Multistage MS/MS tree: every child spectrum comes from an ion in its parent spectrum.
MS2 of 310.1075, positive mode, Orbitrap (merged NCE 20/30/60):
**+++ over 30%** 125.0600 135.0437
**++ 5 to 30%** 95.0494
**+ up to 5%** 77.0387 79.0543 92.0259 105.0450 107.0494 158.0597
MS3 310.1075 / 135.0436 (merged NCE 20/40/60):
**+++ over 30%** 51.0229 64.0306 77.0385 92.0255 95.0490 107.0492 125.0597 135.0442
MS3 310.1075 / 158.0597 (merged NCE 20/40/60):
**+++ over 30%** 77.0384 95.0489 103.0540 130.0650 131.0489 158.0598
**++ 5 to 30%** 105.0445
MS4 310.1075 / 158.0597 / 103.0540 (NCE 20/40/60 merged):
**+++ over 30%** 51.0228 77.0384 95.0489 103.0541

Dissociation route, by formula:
C18H16NO4+, minus C10H9NO2 gives C8H7O2+
C18H16NO4+, minus C8H8O3 gives C10H8NO+, minus C2HNO gives C8H7+
adduct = [M+H-H2O]+
formula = C18H17NO5
smiles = COc1cccc(C(=O)NCC(O)c2ccc(-c3ccco3)o2)c1
